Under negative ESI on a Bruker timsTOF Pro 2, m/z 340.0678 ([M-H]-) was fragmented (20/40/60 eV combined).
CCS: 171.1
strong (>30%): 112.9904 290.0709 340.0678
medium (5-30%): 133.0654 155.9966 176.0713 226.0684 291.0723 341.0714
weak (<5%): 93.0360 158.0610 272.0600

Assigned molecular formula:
C15H14ClF2N3O2
Name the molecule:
5-chloro-N-{1-[2-(difluoromethoxy)phenyl]propyl}pyrimidine-4-carboxamide
SMILES:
CCC(NC(=O)c1ncncc1Cl)c1ccccc1OC(F)F
